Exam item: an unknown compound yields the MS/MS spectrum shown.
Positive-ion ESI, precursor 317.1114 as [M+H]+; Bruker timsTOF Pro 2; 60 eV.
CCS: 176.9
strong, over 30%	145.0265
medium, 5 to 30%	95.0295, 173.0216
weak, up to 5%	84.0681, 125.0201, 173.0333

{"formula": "C14H15F3N2O3", "smiles": "O=C(O)CN1CCN(C(=O)c2cccc(C(F)(F)F)c2)CC1"}
